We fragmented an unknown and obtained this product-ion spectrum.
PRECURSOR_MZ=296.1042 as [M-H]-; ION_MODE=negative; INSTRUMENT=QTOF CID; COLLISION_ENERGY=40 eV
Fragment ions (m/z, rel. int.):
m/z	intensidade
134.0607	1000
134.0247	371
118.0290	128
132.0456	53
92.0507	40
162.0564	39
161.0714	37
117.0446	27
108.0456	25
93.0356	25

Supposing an [M-H]- ion, M works out to 296.1042 + 1.0073 = 297.1115 Da.
Neutral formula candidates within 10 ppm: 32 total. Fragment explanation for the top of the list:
C16H15N3O3 +0.5 ppm, 100%
C9H15N9OS -1.9 ppm, 100%
C11H16ClN7O +3.3 ppm, 100%
C13H16FN3O4 -3.4 ppm, 100%
C10H16N7O2P +3.9 ppm, 100%
Fragment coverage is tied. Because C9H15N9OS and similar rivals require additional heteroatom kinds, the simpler C16H15N3O3 is chosen (+0.5 ppm; RDBE 11).
Top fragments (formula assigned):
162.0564 C9H8NO2-, loss of C7H6N2O
161.0714 C9H9N2O-, loss of C7H5NO2
134.0607 C8H8NO-, loss of C8H6N2O2
134.0247 C7H4NO2-, loss of C9H10N2O
132.0456 C8H6NO-, loss of C8H8N2O2
118.0290 C7H4NO-, loss of C9H10N2O2
92.0507 C6H6N-, loss of C10H8N2O3
Matched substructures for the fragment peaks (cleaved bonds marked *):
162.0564 *C(C)n1c(=O)oc2ccccc21
161.0714 *C(C)C(=O)NCc1cccnc1
134.0247 *n1c(=O)oc2ccccc21
92.0507 *Cc1cccnc1
Identified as 2-(2-oxo-2,3-dihydro-1,3-benzoxazol-3-yl)-N-[(pyridin-3-yl)methyl]propanamide (C16H15N3O3); SMILES: CC(C(=O)NCc1cccnc1)n1c(=O)oc2ccccc21
